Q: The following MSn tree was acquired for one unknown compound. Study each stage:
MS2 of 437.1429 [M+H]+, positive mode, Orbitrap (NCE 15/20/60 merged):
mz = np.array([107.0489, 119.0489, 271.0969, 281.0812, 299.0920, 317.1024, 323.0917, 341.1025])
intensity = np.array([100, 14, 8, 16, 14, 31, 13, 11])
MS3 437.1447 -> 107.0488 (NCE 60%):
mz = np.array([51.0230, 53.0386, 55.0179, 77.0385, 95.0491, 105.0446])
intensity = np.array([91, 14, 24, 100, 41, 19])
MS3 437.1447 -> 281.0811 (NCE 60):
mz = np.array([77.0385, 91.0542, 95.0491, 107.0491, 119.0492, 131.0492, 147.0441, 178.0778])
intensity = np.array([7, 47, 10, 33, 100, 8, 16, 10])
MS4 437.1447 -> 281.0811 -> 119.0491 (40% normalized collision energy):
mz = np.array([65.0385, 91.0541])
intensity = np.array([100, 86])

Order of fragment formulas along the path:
C21H25O10+ -(C14H18O9)-> C7H7O+
C21H25O10+ -(C4H12O6)-> C17H13O4+ -(C9H6O3)-> C8H7O+
{"formula": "C21H24O10", "smiles": "O=C(c1ccc(O)c(C2OC(CO)C(O)C(O)C2O)c1O)C(O)Cc1ccc(O)cc1", "name": "Coatlin A"}
